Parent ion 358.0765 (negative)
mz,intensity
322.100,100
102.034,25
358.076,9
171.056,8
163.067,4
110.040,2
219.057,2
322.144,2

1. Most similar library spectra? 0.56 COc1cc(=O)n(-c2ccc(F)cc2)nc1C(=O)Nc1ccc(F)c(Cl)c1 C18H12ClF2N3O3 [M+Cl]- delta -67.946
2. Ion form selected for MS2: [M+Cl]-
3. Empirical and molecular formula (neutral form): C18H14FN3O2
4. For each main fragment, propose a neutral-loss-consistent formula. 322.100 C18H13FN3O2-; 171.056 C10H7N2O-; 163.067 C9H8FN2-; 102.034 C7H4N-
5. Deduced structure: N#Cc1ccc(C(=O)NC2CCN(c3ccc(F)cc3)C2=O)cc1
6. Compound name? 4-cyano-N-[1-(4-fluorophenyl)-2-oxopyrrolidin-3-yl]benzamide
7. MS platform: Orbitrap ID-X
8. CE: merged NCE 15/20/60
